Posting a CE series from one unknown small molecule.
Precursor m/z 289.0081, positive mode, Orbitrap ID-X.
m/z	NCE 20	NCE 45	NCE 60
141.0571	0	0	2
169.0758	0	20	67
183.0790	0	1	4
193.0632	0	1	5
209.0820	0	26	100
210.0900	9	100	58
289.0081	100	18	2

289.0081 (C12H10BrN4+) rules the low-energy spectrum, and 209.0820 (C12H9N4+) rules the high-energy one.
Q: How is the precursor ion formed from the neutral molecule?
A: [M+H]+
Q: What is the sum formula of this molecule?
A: C12H9BrN4
Q: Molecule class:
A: Organoheterocyclic compounds / Indoles and derivatives
Q: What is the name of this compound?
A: 4-(5-bromo-1H-indol-3-yl)pyrimidin-2-amine
Q: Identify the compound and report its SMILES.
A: Nc1nccc(-c2c[nH]c3ccc(Br)cc23)n1
